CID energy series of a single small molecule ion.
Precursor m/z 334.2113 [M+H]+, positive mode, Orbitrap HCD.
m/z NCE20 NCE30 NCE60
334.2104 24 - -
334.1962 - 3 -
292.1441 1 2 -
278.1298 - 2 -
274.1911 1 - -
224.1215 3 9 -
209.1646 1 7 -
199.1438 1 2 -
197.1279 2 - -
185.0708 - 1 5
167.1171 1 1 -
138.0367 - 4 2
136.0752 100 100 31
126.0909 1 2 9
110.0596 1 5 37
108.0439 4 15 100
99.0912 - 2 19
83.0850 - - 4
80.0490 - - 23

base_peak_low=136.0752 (C8H10NO+); base_peak_high=108.0439 (C6H6NO+)
Fragments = 136.0752 C8H10NO+, 110.0596 C6H8NO+, 108.0439 C6H6NO+, 80.0490 C5H6N+
Formula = C18H27N3O3
Smiles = c1ccc(CN(C)C(=O)CC2CCN(C(C)=O)CC2)c(OCC)n1
Name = 2-(1-ACETYLPIPERIDIN-4-YL)-N-[(2-ETHOXYPYRIDIN-3-YL)METHYL]-N-METHYLACETAMIDE
